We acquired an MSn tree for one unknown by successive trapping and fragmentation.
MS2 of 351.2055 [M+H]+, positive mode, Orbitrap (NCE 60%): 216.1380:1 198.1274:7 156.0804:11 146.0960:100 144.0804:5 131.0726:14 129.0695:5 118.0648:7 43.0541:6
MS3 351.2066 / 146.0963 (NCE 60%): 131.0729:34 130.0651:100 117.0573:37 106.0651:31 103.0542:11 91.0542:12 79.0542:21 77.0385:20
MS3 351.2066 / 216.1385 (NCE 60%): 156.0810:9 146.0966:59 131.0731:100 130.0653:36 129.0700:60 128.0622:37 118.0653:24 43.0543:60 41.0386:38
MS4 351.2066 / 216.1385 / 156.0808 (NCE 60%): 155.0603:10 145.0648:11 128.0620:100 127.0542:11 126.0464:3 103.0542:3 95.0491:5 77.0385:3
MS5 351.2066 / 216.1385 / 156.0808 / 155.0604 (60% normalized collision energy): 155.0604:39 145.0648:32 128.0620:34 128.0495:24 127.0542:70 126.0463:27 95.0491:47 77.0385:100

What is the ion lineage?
C22H27N2O2+, minus C12H15NO2 gives C10H12N+
C22H27N2O2+, minus C8H9NO gives C14H18NO+, minus C3H8O gives C11H10N+
{"formula": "C22H26N2O2", "smiles": "CC(=O)N(c1ccccc1)C1CC(C)N(C(=O)C(C)C)c2ccccc21"}
